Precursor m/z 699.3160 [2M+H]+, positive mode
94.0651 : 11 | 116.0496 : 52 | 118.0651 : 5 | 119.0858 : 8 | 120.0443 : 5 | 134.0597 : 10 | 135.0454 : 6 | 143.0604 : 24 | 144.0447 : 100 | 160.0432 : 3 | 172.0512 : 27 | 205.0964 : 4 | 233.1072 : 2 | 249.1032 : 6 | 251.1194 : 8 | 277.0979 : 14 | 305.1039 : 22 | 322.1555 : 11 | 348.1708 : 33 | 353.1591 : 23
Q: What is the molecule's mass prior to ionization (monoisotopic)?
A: 349.1539
Q: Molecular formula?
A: C19H19N5O2
Q: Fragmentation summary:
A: 305.1039 C17H13N4O2+; 172.0512 C9H6N3O+; 144.0447 C9H6NO+; 143.0604 C9H7N2+; 116.0496 C8H6N+
Q: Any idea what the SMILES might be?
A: CCNC(=O)c1ccc(NC(=O)c2ccccc2-n2ccnn2)c(C)c1
Q: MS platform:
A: Bruker timsTOF Pro 2
Q: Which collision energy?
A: 60 eV
Q: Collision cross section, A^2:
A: 253.9
